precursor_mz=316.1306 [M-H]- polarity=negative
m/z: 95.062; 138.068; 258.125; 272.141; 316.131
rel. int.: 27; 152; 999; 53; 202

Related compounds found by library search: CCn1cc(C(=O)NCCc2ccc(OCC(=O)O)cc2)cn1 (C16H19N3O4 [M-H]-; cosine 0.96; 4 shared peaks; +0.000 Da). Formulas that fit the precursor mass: C16H19N3O4 (+1.0 ppm), C9H19N9O2S (-1.2 ppm), C9H25ClN5O3P (-1.5 ppm), C19H18F3N (-4.0 ppm); 41 CHNOPSFCl formulas within 10 ppm. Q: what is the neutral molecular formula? C16H19N3O4. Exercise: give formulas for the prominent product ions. 272.141 C15H18N3O2-; 258.125 C14H16N3O2-; 138.068 C6H8N3O-. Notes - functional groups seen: carboxylic acid; amide; benzene ring; pyrazole. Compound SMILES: Cc1c(C(=O)NCCc2ccc(OCC(=O)O)cc2)cnn1C. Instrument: Bruker timsTOF Pro 2. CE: stepped 20/40/60 eV. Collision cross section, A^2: 170.7.
